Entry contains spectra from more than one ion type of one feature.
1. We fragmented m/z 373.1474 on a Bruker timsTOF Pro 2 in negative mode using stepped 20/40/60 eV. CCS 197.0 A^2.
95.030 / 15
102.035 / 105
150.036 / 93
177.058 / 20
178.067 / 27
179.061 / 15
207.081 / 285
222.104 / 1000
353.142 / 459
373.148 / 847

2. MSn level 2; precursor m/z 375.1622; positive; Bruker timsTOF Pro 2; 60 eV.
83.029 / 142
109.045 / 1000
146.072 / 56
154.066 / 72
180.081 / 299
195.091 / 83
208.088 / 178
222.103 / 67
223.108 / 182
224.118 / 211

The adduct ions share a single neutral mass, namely 374.1547 from 373.1474 as [M-H]-, 374.1549 from 375.1622 as [M+H]+.
formula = C22H19FN4O
fragments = from the [M+H]+ precursor, 224.118 C14H14N3+; 222.103 C14H12N3+; 154.066 C8H9FNO+; 146.072 C8H8N3+; 109.045 C7H6F+
name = N-[(2-fluorophenyl)methyl]-1,3-dimethyl-6-phenyl-1H-pyrazolo[3,4-b]pyridine-4-carboxamide
smiles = N(Cc1ccccc1F)C(=O)c1cc(-c2ccccc2)nc2c1c(C)nn2C
